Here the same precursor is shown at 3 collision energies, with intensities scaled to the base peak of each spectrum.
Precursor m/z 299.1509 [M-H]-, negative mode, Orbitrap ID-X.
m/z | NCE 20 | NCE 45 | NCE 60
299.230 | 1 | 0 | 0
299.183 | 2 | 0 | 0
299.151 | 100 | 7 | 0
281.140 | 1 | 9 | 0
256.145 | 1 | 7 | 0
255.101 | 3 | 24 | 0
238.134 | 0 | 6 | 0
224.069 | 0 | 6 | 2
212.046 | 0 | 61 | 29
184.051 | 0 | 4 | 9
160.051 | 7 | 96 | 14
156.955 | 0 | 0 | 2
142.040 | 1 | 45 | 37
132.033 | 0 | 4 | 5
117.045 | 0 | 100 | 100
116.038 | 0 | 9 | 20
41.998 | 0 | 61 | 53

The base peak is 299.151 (C16H19N4O2-) when the collision energy is low and 117.045 (C7H5N2-) when it is high.
Assign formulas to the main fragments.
255.101 C14H13N3O2-, 212.046 C11H6N3O2-, 160.051 C8H6N3O-, 142.040 C8H4N3-, 117.045 C7H5N2-, 116.038 C7H4N2-, 41.998 CNO-
Formula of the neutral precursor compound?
C16H20N4O2
Predicted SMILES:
CC(C)CC1C(=O)NCCN1C(=O)c1cc2cnccc2[nH]1
